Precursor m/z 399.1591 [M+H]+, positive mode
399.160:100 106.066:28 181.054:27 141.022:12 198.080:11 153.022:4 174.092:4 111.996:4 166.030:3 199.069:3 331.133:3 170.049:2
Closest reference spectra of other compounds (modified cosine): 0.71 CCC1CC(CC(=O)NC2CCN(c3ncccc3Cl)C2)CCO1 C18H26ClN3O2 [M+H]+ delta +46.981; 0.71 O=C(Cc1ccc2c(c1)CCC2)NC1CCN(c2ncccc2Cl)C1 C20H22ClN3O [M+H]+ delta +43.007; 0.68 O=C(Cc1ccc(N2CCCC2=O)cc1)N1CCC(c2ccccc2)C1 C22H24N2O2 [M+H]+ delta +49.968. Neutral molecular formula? C21H23ClN4O2. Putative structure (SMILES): c1(N2CCC(NC(=O)Cc3ccc(NC(=O)C4CC4)cc3)C2)ncccc1Cl. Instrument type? Bruker timsTOF Pro 2. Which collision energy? 20/40/60 eV combined. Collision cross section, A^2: 187.3.
